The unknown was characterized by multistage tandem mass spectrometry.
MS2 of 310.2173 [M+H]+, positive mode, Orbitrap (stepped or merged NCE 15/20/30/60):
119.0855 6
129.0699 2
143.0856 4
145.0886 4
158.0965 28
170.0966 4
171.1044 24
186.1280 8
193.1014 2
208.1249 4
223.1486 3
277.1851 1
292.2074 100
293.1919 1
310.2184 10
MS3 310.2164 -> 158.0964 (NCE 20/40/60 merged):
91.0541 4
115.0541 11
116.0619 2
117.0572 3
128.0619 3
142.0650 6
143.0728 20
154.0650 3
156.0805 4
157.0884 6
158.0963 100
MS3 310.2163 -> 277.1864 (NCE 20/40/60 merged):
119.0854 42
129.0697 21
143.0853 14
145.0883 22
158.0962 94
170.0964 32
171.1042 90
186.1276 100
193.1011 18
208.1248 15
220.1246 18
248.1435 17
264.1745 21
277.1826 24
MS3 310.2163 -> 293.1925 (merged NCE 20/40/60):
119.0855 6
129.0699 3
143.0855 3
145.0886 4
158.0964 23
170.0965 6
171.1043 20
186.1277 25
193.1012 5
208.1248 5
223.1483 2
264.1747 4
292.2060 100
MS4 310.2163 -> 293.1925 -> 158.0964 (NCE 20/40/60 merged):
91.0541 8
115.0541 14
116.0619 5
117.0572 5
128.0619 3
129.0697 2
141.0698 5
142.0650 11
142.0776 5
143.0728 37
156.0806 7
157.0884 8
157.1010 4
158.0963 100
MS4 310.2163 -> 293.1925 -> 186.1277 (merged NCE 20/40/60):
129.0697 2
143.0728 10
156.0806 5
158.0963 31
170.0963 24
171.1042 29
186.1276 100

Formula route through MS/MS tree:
C21H28NO+ -(C10H16O)-> C11H12N+
Q: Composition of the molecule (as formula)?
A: C21H27NO
Q: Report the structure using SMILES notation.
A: Cc1cc(C)cc(C(O)(c2cc(C)cc(C)c2)C2CCCN2)c1
